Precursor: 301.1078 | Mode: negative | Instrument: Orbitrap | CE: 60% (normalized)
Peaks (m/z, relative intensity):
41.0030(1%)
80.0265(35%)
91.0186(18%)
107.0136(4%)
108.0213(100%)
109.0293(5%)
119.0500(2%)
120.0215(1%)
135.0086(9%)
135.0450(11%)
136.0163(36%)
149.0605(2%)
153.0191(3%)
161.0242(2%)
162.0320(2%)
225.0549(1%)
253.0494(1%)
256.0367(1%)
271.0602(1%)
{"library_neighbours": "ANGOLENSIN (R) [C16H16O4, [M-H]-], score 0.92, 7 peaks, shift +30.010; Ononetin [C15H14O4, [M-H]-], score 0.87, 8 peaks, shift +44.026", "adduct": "[M-H]-", "formula": "C17H18O5", "class": "Phenylpropanoids and polyketides / Alpha-methyldeoxybenzoin flavonoids", "groups": "ketone, phenol, methoxy, benzene ring", "smiles": "COc1cc(OC)cc(C(C)C(=O)c2ccc(O)cc2O)c1"}
